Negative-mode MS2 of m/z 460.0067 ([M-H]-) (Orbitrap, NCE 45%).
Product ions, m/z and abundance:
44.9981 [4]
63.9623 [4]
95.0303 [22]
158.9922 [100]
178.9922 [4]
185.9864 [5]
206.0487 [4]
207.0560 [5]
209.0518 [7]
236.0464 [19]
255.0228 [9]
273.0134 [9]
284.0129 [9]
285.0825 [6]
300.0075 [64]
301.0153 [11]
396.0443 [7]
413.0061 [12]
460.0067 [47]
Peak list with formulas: 413.0061 C19H10FN2O4S2-; 158.9922 C6H4FO2S-; 95.0303 C6H4F-
Neutral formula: C19H12FN3O6S2
Structural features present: nitrile, nitro, benzene ring, aryl fluoride
What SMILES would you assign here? N#CC(=Cc1cccn1S(=O)(=O)c1cccc([N+](=O)[O-])c1)S(=O)(=O)c1ccc(F)cc1
Title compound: AMZ30
